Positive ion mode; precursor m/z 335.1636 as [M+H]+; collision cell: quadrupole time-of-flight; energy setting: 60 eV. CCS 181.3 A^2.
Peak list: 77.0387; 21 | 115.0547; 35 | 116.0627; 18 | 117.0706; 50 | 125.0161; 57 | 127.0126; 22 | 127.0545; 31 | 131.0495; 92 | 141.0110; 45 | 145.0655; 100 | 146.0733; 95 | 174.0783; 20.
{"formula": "C17H23ClN4O", "smiles": "CC(C)(C)n1cc(CNC2CCCOc3c(Cl)cccc32)nn1"}
